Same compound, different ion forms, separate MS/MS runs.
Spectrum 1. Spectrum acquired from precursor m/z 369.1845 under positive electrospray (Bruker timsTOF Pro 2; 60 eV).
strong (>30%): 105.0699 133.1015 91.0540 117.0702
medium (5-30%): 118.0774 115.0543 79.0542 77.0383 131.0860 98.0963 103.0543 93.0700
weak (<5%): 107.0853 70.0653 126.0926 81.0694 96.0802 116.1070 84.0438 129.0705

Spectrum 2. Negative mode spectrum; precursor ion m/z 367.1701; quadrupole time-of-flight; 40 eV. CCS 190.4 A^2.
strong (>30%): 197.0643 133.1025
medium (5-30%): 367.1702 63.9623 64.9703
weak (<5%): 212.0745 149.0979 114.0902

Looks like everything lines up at 368.1772 from 369.1845 as [M+H]+, 368.1774 from 367.1701 as [M-H]- neutral.
State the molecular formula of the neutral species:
C18H28N2O4S
Formula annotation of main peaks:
from the [M+H]+ precursor, 133.1015 C10H13+; 118.0774 C9H10+; 117.0702 C9H9+; 115.0543 C9H7+; 79.0542 C6H7+
SMILES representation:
Cc1cc(C)c(C)c(S(=O)(=O)NCC(=O)N2CC(C)OC(C)C2)c1C
